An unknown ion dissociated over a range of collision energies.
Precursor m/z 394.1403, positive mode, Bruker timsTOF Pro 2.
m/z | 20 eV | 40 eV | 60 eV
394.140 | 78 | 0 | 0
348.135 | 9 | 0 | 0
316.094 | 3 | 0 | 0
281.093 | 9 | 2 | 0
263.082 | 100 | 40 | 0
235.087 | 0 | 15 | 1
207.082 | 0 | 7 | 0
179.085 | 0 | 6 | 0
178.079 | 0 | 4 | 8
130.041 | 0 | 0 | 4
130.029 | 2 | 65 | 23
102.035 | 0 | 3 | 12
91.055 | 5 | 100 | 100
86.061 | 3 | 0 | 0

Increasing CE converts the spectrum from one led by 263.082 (C16H11N2O2+) to one led by 91.055 (C7H7+).
Question: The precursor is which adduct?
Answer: [M+H]+
Question: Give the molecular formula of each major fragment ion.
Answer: 263.082 C16H11N2O2+, 235.087 C15H11N2O+, 130.029 C8H4NO+, 91.055 C7H7+
Question: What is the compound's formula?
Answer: C21H19N3O5
Question: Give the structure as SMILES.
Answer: O=C(O)C1CN(C(=O)c2nn(Cc3ccccc3)c(=O)c3ccccc23)CCO1
